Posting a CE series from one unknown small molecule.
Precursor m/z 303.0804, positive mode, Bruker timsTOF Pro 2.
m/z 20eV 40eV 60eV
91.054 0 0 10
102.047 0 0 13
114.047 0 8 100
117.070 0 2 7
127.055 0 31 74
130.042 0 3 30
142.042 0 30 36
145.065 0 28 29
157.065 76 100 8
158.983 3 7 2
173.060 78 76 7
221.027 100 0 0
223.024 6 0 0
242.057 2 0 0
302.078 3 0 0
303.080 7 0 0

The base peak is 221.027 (C11H9O3S+) when the collision energy is low and 114.047 (C9H6+) when it is high.
Adduct: [M+H]+
Fragments: 221.027 C11H9O3S+; 157.065 C11H9O+; 145.065 C10H9O+; 142.042 C10H6O+; 127.055 C10H7+; 114.047 C9H6+
Formula: C15H14N2O3S
Name: 1-[(4-methoxynaphthalen-1-yl)sulfonyl]-2-methyl-1H-imidazole
Smiles: COc1ccc(S(=O)(=O)n2ccnc2C)c2ccccc12
